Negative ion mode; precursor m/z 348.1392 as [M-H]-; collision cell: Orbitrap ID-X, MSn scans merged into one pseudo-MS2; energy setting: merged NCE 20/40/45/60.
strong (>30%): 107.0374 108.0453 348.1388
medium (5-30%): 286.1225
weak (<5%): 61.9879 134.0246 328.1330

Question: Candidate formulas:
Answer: C17H20F5NO (-0.1 ppm), C15H25F2N3S2 (+1.9 ppm), C12H24ClN7OS (+3.8 ppm), C22H20FNO2 (-3.8 ppm); 31 CHNOPSFCl formulas within 5 ppm
Question: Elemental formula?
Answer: C22H20FNO2
Question: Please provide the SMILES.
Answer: O=C(CCCc1ccc(-c2ccccc2F)cc1)Nc1ccc(O)cc1
Question: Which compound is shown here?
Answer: CMPD1
